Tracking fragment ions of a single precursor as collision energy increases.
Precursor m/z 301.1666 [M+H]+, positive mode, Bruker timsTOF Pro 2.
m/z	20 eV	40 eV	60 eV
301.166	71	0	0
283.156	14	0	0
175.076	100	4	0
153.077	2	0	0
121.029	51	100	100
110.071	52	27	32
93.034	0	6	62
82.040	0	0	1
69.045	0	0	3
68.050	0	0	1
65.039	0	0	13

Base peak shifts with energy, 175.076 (C11H11O2+) first, then 121.029 (C7H5O2+) at the top of the ramp.
{"fragments": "283.156 C16H19N4O+; 175.076 C11H11O2+; 121.029 C7H5O2+; 110.071 C5H8N3+; 93.034 C6H5O+; 65.039 C5H5+", "formula": "C16H20N4O2", "smiles": "Cn1cnnc1CCNC(=O)c1ccc(OCC2CC2)cc1"}
